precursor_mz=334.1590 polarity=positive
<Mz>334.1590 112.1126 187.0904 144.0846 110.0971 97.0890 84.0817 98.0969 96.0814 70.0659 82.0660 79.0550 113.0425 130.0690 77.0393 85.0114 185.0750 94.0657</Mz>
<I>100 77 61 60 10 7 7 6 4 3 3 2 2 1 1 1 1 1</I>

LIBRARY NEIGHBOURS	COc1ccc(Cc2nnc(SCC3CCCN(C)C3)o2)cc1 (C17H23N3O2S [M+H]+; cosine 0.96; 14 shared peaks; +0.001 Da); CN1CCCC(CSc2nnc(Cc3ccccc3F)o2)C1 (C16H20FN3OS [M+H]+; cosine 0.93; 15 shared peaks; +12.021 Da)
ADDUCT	[M+H]+
FORMULA	C17H23N3O2S
FRAGMENTS	144.0846 C7H14NS+, 112.1126 C7H14N+, 110.0971 C7H12N+
SMILES	COc1ccccc1Cc1nnc(SCC2CCCN(C)C2)o1
INSTRUMENT	Bruker timsTOF Pro 2
COLLISION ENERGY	stepped 20/40/60 eV
CCS	181.4
